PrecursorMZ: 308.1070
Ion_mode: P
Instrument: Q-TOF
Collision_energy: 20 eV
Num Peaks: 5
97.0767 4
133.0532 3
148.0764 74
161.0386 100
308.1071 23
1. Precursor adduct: [M+H]+
2. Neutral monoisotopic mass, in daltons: 307.0991
3. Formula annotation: C14H17N3O3S
4. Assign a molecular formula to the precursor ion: C14H18N3O3S+
5. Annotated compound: 1-[(3,5-dimethyl-1H-pyrazol-4-yl)sulfonyl]-5-methoxy-2,3-dihydro-1H-indole
6. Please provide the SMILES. COc1ccc2c(c1)CCN2S(=O)(=O)c1c(C)n[nH]c1C
